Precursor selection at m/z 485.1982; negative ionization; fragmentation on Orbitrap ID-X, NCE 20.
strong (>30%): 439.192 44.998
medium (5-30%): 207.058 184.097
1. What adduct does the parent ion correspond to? [M+HCOO]-
2. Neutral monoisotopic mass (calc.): 440.1994
3. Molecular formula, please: C22H28N6O2S
4. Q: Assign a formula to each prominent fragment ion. 439.192 C22H27N6O2S-
5. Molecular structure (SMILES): CSc1ccc(CNC(=O)Cn2nc3c(N4CC(C)CC(C)C4)nccn3c2=O)cc1
